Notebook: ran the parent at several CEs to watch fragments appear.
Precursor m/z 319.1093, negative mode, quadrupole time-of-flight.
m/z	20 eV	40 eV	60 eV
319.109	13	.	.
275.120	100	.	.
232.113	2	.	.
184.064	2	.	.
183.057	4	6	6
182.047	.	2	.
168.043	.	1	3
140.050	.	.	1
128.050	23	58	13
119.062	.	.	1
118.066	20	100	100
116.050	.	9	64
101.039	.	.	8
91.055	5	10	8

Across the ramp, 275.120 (C18H15N2O-) is the base peak at the low end and 118.066 (C8H8N-) at the high end.
Adduct: [M-H]-
Formula: C19H16N2O3
Smiles: O=C(NC(Cc1ccccc1)C(=O)O)c1cccc2cccnc12
